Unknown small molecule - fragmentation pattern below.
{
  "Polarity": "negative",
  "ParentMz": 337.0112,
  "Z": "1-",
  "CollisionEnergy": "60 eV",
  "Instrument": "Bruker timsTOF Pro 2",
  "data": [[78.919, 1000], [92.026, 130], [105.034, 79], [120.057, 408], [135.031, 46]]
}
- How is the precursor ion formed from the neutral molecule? [M-H]-
- What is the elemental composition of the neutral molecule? C13H12BrFN4O
- Suggested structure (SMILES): O=C(NC1(c2nnc[nH]2)CCC1)c1ccc(F)cc1Br
